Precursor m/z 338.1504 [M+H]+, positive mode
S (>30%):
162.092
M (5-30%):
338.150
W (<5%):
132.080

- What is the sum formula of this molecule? C19H19N3O3
- Annotated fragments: 162.092 C10H12NO+
- Please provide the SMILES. CC(Nc1ccc2c(c1)COC2)C(=O)N1CC(=O)Nc2ccccc21
- Which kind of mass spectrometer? Bruker timsTOF Pro 2
- Energy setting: 20 eV
- CCS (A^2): 180.8
